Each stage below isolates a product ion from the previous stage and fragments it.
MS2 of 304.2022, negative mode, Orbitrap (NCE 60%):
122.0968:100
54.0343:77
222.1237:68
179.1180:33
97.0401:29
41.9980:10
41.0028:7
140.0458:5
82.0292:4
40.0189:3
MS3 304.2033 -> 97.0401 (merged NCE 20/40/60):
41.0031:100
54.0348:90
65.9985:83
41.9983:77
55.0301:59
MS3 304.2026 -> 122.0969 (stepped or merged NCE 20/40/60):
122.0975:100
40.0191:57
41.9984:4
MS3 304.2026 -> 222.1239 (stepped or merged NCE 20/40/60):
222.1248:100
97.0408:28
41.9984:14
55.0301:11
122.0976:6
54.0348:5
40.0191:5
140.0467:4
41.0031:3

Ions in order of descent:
C17H26N3O2- -(C6H10)-> C11H16N3O2-
{"adduct": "[M-H]-", "formula": "C17H27N3O2", "smiles": "CNc1cc(=O)n(C2CCCCC2)c(=O)n1C1CCCCC1"}
